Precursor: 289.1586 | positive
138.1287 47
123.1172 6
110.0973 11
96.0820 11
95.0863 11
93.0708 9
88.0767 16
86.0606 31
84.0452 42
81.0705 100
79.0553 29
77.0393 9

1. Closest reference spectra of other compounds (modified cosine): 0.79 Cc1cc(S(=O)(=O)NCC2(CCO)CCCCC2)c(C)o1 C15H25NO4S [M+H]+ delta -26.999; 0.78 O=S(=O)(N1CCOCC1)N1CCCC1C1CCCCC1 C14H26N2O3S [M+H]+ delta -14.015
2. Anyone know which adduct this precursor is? [M+H]+
3. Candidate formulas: C11H18F2N6O (+1.1 ppm), C13H22ClFN4 (-1.3 ppm), C13H24N2O3S (+1.9 ppm), C14H17FN6 (+5.0 ppm); 18 CHNOPSFCl formulas within 10 ppm
4. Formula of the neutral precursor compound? C13H24N2O3S
5. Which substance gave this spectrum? 4-[(2-cyclopentylpyrrolidin-1-yl)sulfonyl]morpholine
6. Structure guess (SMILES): O=S(=O)(N1CCOCC1)N1CCCC1C1CCCC1
7. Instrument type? Bruker timsTOF Pro 2
8. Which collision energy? 40 eV
9. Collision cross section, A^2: 162.3
